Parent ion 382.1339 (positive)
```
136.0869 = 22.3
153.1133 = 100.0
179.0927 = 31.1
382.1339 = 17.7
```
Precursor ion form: [M+H]+. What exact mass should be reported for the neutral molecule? 381.1271. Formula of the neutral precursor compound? C16H20FN5O3S. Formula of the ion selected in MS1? C16H21FN5O3S+. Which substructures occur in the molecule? sulfone; urea; benzene ring; aryl fluoride. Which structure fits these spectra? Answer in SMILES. CCS(=O)(=O)c1cc(F)ccc1NC(=O)NC1CCCn2nc(C)nc21. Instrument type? Orbitrap ID-X. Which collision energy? NCE 20.
